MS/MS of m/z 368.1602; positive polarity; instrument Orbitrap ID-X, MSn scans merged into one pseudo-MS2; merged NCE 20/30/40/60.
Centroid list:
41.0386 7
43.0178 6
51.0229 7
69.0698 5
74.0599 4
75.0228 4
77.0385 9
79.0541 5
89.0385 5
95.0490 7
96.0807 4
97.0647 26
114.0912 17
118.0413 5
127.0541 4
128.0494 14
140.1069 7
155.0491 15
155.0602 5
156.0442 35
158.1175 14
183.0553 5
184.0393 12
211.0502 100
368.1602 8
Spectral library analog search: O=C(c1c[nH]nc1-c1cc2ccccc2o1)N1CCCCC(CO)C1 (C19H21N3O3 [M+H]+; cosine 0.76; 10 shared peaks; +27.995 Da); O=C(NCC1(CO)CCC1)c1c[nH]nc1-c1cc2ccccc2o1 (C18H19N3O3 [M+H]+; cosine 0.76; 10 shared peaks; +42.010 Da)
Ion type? [M+H]+
Possible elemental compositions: C10H19F2N9O4 (+0.3 ppm), C20H21N3O4 (-0.8 ppm), C11H20F3N9S (+4.0 ppm); 36 CHNOPSFCl formulas within 5 ppm
Chemical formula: C20H21N3O4
Precursor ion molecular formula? C20H22N3O4+
Canonical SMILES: O=C(c1cn[nH]c1-c1cc2ccccc2o1)N1CCOC2(CCCOC2)C1
